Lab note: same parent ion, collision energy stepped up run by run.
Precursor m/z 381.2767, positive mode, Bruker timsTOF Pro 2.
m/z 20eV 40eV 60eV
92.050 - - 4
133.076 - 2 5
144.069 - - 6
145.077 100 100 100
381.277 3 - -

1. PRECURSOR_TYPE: [M+H]+
2. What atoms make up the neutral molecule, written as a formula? C22H32N6
3. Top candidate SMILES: C(C1CCCN(CC)C1c1cnn(C)c1)N(C)Cc1cnc2c(C)cccn12
